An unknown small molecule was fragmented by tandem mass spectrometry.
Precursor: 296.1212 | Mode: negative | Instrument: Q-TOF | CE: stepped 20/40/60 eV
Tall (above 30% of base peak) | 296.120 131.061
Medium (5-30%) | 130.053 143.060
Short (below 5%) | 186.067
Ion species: [M-H]-. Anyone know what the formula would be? C17H16FN3O. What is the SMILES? Cc1ccc(F)cc1C(=O)NCCc1nc2ccccc2[nH]1. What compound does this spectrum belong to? N-[2-(1H-1,3-benzodiazol-2-yl)ethyl]-5-fluoro-2-methylbenzamide.
